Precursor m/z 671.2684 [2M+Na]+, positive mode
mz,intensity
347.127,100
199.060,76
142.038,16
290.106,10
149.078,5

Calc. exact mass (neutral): 324.1386
Molecular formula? C18H17FN4O
Exercise: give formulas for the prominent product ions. 347.127 C18H17FN4NaO+
Proposed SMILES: CN(C(=O)c1nccn2ccnc12)C(c1ccc(F)cc1)C1CC1
MS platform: Bruker timsTOF Pro 2
Energy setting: 60 eV
Collision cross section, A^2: 249.7
